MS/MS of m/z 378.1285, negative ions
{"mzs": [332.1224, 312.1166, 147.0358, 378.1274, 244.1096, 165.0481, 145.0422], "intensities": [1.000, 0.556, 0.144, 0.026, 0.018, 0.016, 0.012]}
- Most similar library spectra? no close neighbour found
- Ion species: [M+HCOO]-
- Formulas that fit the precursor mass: C14H18F3N3O3 (+0.8 ppm), C12H23N5O2S2 (+2.9 ppm), C19H24ClNS (-4.5 ppm); 53 CHNOPSFCl formulas within 10 ppm
- Elemental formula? C14H18F3N3O3
- Major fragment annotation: 332.1224 C14H17F3N3O3-, 312.1166 C14H16F2N3O3-
- Which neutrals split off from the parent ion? CH2O2 (formic acid from the adduct) to 332.1224
- Putative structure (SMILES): c1ccnc(OCC(F)(F)F)c1CNC(=O)N1CCCC(O)C1
- Which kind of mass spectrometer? Bruker timsTOF Pro 2
- Collision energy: 20 eV
- Collision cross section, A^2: 184.2
